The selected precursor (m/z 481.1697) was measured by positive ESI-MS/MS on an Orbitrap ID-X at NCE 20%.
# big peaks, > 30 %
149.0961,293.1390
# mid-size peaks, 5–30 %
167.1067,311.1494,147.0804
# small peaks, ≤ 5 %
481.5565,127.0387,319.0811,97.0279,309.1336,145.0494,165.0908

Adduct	[M+H-H2O]+
Formula	C23H30O12
Np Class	Shikimates and Phenylpropanoids > Phenolic acids (C6-C1)
Smiles	c1(O)c(O)cc(C(=O)O)cc1OC1OC(COC(=O)C2=CCC(C(C)(C)O)CC2)C(O)C(O)C1O
Name	cypellocarpin A
